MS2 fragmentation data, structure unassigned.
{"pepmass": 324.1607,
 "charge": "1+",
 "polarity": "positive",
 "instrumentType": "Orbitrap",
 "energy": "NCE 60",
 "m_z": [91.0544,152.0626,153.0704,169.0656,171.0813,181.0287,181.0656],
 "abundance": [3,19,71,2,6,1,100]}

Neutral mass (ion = [M+H]+): 324.1607 - 1.0073 = 323.1534 Da.
At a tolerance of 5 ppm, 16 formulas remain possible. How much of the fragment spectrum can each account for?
C13H21N7OS +1.8 ppm, 50%
C12H23ClFN5O2 +3.1 ppm, 50%
C11H26N5O2PS -3.3 ppm, 99%
C11H23FN5O3P +3.6 ppm, 90%
C20H21NO3 +4.0 ppm, 100%
Of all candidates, C20H21NO3 explains the product ions best (+4.0 ppm, RDBE 11).
Working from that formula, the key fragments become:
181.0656 C13H9O+, loss of C7H13NO2
171.0813 C12H11O+, loss of C8H11NO2
153.0704 C12H9+, loss of C8H13NO3
152.0626 C12H8+, loss of C8H14NO3
These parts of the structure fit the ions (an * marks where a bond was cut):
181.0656 *C(=O)c1ccc(-c2ccccc2)cc1
153.0704 *c1ccc(-c2ccccc2)cc1
152.0626 *c1ccc(-c2ccccc2)cc1
Hence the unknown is COC(=O)C1CCCN(C(=O)c2ccc(-c3ccccc3)cc2)C1, corresponding to C20H21NO3.
